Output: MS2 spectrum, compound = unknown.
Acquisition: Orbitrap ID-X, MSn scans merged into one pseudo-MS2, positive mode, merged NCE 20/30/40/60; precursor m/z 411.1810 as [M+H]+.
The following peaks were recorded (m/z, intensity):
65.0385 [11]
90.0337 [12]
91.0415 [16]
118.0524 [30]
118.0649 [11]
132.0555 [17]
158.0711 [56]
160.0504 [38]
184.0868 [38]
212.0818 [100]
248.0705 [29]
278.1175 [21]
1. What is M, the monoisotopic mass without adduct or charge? 410.1743
2. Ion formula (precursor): C25H23N4O2+
3. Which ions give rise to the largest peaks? 212.0818 C12H10N3O+, 184.0868 C11H10N3+, 118.0524 C7H6N2+
4. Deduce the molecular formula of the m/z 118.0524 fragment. C7H6N2+
5. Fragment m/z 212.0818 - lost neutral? C13H13NO
6. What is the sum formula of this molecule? C25H22N4O2
7. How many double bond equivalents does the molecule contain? 17
8. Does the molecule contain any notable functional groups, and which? amide, methoxy, benzene ring, imidazole
9. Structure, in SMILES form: COc1ccccc1C1C(C(=O)Nc2ccccc2)=C(C)Nc2nc3ccccc3n21
10. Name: 4-(2-methoxyphenyl)-2-methyl-N-phenyl-1,4-dihydropyrimido[1,2-a]benzimidazole-3-carboxamide
